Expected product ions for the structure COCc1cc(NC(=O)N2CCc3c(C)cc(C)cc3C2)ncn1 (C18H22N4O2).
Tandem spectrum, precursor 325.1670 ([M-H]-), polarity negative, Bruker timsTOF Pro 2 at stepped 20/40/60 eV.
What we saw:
325.1671 (100) "C18H21N4O2-"; 138.0679 (85) "C6H8N3O-"; 282.1628 (32); 119.0527 (14); 106.0423 (10) "C5H4N3-"; 108.0546 (9); 107.0496 (9); 197.0296 (5)
Collision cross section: 190.7
